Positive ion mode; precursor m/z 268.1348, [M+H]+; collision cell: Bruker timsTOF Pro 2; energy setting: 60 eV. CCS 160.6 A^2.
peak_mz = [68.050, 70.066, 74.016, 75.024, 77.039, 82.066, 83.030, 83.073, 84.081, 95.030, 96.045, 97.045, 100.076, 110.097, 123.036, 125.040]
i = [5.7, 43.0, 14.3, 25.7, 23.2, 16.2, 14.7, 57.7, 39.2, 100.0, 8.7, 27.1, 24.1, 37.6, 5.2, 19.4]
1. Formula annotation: C14H18FNO3
2. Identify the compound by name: (2R)-1-[3-(4-fluorophenoxy)propyl]pyrrolidine-2-carboxylic acid
3. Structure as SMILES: O=C(O)C1CCCN1CCCOc1ccc(F)cc1
